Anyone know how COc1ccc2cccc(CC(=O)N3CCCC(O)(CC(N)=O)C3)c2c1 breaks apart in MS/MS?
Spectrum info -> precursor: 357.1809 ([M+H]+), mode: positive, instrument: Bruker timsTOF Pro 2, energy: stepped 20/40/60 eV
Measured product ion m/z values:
<pre>
82.0652: 10 <C5H8N+>
96.0809: 67 <C6H10N+>
124.0760: 20 <C7H10NO+>
128.0622: 18 <C10H8+>
141.1028: 73 <C7H13N2O+>
159.1134: 21 <C7H15N2O2+>
171.0812: 100 <C12H11O+>
322.1433: 16 <C20H20NO3+>
339.1704: 18 <C20H23N2O3+>
357.1812: 34 <C20H25N2O4+>
</pre>
Collision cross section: 183.5
